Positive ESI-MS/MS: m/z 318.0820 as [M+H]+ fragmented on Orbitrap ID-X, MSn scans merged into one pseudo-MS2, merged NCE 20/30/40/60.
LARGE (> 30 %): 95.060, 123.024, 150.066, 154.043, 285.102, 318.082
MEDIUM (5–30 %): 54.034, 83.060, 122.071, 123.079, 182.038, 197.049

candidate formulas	C12H15NO9 (+0.1 ppm), C14H12FN5OS (+0.2 ppm), C12H14F2N3O3P (+2.0 ppm), C10H15ClF3N3O3 (-2.1 ppm), C10H21Cl2N3O2S (+5.0 ppm); 26 CHNOPSFCl formulas within 5 ppm
formula	C14H12FN5OS
fragments	154.043 C6H8N3S+, 95.060 C5H7N2+
groups	thioether; benzene ring; pyrimidine; aryl fluoride
smiles	Cc1cc(N)nc(SCc2nnc(-c3ccc(F)cc3)o2)n1
